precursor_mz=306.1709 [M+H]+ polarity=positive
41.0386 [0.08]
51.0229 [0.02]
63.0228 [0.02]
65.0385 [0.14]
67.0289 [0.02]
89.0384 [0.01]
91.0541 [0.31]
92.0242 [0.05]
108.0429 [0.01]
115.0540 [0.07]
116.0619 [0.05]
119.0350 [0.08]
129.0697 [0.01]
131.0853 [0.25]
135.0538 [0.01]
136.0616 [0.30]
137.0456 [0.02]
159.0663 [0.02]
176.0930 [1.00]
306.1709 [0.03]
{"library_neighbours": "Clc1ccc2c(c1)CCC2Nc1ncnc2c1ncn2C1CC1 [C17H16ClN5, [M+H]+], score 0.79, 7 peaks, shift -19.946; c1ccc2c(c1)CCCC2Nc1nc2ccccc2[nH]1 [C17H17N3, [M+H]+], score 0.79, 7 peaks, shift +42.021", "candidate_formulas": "C10H23N7O2S (+0.8 ppm), C10H20F5N5 (-0.9 ppm), C18H19N5 (-1.4 ppm), C17H23NO4 (+3.0 ppm); 7 CHNOPSFCl formulas within 5 ppm", "formula": "C18H19N5", "groups": "benzene ring, imidazole, pyrimidine", "smiles": "C1(Nc2ncnc3c2ncn3C2CC2)CCCc2ccccc21", "instrument": "Orbitrap ID-X, MSn scans merged into one pseudo-MS2", "collision_energy": "stepped or merged NCE 20/30/40/60"}
